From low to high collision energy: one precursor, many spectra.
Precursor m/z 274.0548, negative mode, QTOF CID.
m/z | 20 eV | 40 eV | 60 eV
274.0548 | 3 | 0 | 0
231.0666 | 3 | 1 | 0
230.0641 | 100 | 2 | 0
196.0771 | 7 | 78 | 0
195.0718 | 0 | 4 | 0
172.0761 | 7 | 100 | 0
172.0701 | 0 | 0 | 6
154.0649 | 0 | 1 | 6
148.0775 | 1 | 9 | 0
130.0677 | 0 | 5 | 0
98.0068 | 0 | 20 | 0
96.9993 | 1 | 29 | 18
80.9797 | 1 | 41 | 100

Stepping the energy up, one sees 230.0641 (C13H12NOS-) lose its lead to 80.9797 (C4HS-).
- How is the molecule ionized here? [M-H]-
- Major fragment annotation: 230.0641 C13H12NOS-, 98.0068 C4H4NS-, 96.9993 C4H3NS-, 80.9797 C4HS-
- So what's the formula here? C14H13NO3S
- Can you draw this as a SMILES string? Cc1ccc(C)c(C(=O)Nc2cc(C(=O)O)cs2)c1
